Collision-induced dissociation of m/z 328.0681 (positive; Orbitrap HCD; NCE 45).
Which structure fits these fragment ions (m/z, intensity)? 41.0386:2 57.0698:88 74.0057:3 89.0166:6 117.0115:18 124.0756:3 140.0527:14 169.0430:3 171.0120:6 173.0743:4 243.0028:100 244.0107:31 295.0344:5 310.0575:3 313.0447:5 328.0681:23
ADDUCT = [M+H]+
NEUTRAL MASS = 327.0608
FORMULA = C14H15ClFN3OS
RDBE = 8
GROUPS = ketone; aniline nitrogen; benzene ring; thiazole; aryl fluoride; aryl chloride
SMILES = C(=O)(c1sc(Nc2ccc(F)c(Cl)c2)nc1N)C(C)(C)C
